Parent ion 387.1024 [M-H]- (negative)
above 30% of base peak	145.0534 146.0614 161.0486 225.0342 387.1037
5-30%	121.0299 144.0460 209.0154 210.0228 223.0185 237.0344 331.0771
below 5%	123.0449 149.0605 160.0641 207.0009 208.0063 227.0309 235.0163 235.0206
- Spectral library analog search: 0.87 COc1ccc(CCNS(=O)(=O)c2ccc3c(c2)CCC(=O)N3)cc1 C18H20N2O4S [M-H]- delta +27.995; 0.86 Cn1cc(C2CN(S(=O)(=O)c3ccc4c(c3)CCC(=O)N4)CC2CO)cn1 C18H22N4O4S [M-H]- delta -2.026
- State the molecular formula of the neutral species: C19H20N2O5S
- Degrees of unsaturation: 11
- Compound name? N-[2-(2,3-dihydro-1,4-benzodioxin-6-yl)ethyl]-2-oxo-1,2,3,4-tetrahydroquinoline-6-sulfonamide
- Inferred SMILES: O=C1CCc2cc(S(=O)(=O)NCCc3ccc4c(c3)OCCO4)ccc2N1
- Which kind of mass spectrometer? Bruker timsTOF Pro 2
- Energy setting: 40 eV
- Collision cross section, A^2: 179.2
